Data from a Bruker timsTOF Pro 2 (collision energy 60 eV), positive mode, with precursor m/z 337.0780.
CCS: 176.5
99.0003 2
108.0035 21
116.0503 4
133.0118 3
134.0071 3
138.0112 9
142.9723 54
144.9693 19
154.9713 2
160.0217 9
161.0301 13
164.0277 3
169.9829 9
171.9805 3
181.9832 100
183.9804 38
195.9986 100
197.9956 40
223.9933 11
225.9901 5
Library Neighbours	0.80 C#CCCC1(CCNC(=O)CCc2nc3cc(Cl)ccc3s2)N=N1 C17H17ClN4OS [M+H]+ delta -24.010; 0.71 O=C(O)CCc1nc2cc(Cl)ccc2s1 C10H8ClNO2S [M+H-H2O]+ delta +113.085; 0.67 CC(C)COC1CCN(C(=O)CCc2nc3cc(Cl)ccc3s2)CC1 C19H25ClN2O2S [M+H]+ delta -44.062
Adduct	[M+H]+
Candidate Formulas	C9H17ClN8S2 (+0.3 ppm), C16H17ClN2O2S (+2.4 ppm), C11H23ClFO4PS (-5.9 ppm); 112 CHNOPSFCl formulas within 10 ppm
Formula	C16H17ClN2O2S
Groups	amide; lactam; thioether; benzene ring; aryl chloride
Smiles	O=C1CCC2(C(=O)NC3CCCC3)Sc3ccc(Cl)cc3N12
Name	11-chloro-N-cyclopentyl-3-oxo-7-thia-2-azatricyclo[6.4.0.0,2,6]dodeca-1(12),8,10-triene-6-carboxamide
